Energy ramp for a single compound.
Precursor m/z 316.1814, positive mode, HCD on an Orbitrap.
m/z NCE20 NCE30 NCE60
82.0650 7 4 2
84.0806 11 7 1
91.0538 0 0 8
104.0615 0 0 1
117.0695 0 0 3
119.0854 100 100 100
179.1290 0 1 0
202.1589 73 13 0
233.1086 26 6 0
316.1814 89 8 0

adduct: [M+H]+
formula: C18H22FN3O
smiles: Cc1ccc(C)c(CN2CCC(Oc3ncc(F)cn3)CC2)c1
